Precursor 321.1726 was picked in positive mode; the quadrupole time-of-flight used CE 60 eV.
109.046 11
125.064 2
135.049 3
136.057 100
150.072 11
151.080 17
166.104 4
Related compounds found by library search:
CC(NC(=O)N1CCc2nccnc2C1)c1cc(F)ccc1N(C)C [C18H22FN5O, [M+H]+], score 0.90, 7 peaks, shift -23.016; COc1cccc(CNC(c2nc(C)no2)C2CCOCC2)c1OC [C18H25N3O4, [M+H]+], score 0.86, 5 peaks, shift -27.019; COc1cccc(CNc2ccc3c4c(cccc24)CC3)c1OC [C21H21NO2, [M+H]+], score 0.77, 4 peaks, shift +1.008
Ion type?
[M+H]+
Chemical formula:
C16H21FN4O2
Assign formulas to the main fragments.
151.080 C9H10FN+, 150.072 C9H9FN+, 136.057 C8H7FN+
Which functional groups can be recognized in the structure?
aniline nitrogen; urea; benzene ring; aryl fluoride
Assigned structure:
Cc1cc(CNC(=O)NC(C)c2cc(F)ccc2N(C)C)on1
Assigned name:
1-{1-[2-(dimethylamino)-5-fluorophenyl]ethyl}-3-[(3-methyl-1,2-oxazol-5-yl)methyl]urea
